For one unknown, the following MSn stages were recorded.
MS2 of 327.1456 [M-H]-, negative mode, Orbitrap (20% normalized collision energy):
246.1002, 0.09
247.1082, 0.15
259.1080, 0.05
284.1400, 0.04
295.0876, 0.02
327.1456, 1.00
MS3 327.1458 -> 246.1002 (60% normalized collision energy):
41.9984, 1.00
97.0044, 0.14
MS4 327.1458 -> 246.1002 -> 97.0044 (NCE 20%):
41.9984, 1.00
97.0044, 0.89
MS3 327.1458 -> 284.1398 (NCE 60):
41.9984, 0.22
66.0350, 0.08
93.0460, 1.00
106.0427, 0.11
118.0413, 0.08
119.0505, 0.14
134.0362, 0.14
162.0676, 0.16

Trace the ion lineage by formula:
C17H19N4O3- -(C4H5N2)-> C13H14N2O3- -(C10H13O)-> C3HN2O2-
C17H19N4O3- -(CHNO)-> C16H18N3O2-
formula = C17H20N4O3
smiles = COc1cccc(CCCN2C(=O)NC(Cc3cnc[nH]3)C2=O)c1
